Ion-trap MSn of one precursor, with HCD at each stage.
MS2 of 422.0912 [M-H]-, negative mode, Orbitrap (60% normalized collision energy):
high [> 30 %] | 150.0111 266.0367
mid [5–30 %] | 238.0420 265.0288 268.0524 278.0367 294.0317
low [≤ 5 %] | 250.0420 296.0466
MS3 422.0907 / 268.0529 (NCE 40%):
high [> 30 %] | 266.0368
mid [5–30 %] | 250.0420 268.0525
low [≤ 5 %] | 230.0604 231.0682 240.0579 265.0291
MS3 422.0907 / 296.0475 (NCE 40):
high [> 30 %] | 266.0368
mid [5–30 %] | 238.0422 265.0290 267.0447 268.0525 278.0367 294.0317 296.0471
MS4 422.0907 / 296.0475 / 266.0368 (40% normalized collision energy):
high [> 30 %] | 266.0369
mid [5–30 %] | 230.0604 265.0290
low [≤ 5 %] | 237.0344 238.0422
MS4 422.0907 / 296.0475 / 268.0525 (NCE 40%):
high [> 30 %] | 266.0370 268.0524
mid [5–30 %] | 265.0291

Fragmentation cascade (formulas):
C22H17ClN3O4-, minus C6H6N2O3 gives C16H11ClNO-
C22H17ClN3O4-, minus C5H6N2O2 gives C17H11ClNO2-, minus CH2O gives C16H9ClNO-
C22H17ClN3O4-, minus C5H6N2O2 gives C17H11ClNO2-, minus CO gives C16H11ClNO-
Formula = C22H18ClN3O4
Smiles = CN1CC(=O)N2C(Cc3cc4c(cc3C2c2c[nH]c3ccc(Cl)cc23)OCO4)C1=O
